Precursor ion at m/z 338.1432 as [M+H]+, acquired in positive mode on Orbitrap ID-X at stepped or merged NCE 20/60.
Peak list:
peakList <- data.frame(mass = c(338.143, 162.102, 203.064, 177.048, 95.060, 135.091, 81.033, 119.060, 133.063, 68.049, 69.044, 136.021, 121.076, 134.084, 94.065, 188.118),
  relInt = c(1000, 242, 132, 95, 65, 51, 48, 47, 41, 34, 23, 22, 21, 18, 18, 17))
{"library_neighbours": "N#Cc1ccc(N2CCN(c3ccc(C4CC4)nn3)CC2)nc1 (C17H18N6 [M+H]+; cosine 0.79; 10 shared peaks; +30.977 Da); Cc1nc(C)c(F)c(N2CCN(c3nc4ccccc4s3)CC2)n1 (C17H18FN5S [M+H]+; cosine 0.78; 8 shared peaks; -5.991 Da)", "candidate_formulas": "C18H19N5S (-0.6 ppm), C12H18F3N5O3 (-0.7 ppm), C7H19ClF3N9O (+1.8 ppm), C13H22F2N3O3P (-2.3 ppm), C15H17F2N5O2 (+2.6 ppm); 24 CHNOPSFCl formulas within 5 ppm", "formula": "C18H19N5S", "groups": "benzene ring, piperazine, pyrimidine", "smiles": "c1ccc2c(N3CCN(c4ccnc(C5CC5)n4)CC3)nsc2c1"}
